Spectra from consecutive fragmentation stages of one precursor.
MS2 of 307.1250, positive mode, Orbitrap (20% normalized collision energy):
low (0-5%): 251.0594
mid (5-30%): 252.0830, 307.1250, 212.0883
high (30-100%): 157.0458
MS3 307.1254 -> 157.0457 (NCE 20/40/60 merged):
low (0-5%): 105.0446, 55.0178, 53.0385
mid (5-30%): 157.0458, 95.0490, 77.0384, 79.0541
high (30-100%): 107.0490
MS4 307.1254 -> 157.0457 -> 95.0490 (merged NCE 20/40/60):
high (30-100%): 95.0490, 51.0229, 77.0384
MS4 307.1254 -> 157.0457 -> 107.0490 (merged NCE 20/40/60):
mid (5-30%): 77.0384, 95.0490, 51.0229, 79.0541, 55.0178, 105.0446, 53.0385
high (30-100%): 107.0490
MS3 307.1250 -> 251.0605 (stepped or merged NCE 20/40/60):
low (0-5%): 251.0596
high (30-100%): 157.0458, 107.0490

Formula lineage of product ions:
C16H17F2N2O2+ -(C8H10N2O)-> C8H7F2O+ -(C2F2)-> C6H7O+
C16H17F2N2O2+ -(C8H10N2O)-> C8H7F2O+ -(CF2)-> C7H7O+
C16H17F2N2O2+ -(CH9FO)-> C15H8FN2O+
ADDUCT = [M+H]+
FORMULA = C16H16F2N2O2
SMILES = FC(F)Oc1ccc(CN2CC(Oc3ccncc3)C2)cc1
NAME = 4-[(1-{[4-(difluoromethoxy)phenyl]methyl}azetidin-3-yl)oxy]pyridine
